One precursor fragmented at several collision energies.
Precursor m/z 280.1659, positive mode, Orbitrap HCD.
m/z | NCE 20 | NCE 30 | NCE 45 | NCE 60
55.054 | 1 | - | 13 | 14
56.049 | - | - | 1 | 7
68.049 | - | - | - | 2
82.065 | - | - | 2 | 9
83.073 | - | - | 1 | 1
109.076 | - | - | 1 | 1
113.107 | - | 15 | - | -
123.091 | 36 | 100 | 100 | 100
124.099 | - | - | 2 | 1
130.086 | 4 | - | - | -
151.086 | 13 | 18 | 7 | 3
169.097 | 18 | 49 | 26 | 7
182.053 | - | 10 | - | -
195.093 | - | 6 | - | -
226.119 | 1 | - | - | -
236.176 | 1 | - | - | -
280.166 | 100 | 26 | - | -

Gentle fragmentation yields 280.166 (C14H22N3O3+) as the main ion, while stronger fragmentation makes 123.091 (C7H11N2+) the main ion.
Adduct: [M+H]+
Fragments: 151.086 C8H11N2O+, 123.091 C7H11N2+, 55.054 C4H7+
Formula: C14H21N3O3
Smiles: Cc1nn(C)c(C)c1CC(=O)N(CC(=O)O)CC1CC1
